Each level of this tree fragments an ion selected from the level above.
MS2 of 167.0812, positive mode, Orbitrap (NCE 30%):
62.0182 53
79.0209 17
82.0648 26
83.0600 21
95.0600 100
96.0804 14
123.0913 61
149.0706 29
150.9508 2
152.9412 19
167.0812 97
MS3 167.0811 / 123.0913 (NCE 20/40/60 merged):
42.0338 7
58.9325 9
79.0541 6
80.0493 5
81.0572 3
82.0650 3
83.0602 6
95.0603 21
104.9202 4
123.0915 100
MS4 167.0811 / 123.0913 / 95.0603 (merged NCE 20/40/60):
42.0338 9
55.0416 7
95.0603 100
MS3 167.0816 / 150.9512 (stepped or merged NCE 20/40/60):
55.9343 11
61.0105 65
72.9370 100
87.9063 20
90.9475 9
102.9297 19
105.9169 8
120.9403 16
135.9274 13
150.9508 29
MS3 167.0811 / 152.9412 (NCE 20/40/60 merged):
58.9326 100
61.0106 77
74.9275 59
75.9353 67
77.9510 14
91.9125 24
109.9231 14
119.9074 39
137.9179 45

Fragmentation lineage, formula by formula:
C8H11N2O2+, minus CO2 gives C7H11N2+, minus C2H4 gives C5H7N2+
adduct	[M+H]+
formula	C8H10N2O2
smiles	OC(=O)c1cnn(C)c1C1CC1
